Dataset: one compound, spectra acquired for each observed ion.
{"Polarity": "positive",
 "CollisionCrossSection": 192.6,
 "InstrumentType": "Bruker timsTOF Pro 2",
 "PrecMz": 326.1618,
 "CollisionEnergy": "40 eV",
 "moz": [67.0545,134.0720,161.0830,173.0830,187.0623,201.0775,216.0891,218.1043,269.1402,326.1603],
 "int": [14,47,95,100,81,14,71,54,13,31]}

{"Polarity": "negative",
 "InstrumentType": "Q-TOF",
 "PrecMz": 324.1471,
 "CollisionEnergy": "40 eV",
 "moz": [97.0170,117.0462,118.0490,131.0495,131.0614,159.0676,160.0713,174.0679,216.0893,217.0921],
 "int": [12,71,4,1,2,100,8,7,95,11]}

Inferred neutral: 325.1545 from 326.1618 as [M+H]+, 325.1544 from 324.1471 as [M-H]-
Question: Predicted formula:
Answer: C17H19N5O2
Question: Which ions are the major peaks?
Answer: from the [M-H]- precursor, 216.0893 C10H10N5O-, 159.0676 C8H7N4-, 117.0462 C7H5N2-
Question: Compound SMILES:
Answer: C1=CC(CC(=O)NCC(=O)Nc2ccc(-n3cncn3)cc2)CC1
Question: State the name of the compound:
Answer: 2-(cyclopent-2-en-1-yl)-N-({[4-(1H-1,2,4-triazol-1-yl)phenyl]carbamoyl}methyl)acetamide
